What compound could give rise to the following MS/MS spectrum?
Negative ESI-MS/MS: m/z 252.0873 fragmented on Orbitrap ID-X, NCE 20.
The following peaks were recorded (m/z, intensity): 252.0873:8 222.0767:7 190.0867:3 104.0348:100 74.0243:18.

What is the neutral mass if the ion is [M-H]-? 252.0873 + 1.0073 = 253.0946 Da.
Of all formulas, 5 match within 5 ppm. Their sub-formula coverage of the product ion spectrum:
C10H17F2NO2S -0.9 ppm, 19%
C7H16ClN5O3 +1.6 ppm, 100%
C12H15NO5 -1.8 ppm, 100%
C8H11F4N5 -1.9 ppm, 0%
Result: C12H15NO5 (-1.8 ppm, RDBE 6). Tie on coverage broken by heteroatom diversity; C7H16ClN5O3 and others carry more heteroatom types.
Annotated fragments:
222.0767 C11H12NO4-, loss of formaldehyde (CH2O)
104.0348 C3H6NO3-, loss of C9H8O2
74.0243 C2H4NO2-, loss of C10H10O3; glycinate
These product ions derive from O(C)c1ccc(CC(=O)NC(CO)C(=O)O)cc1, molecular formula C12H15NO5.
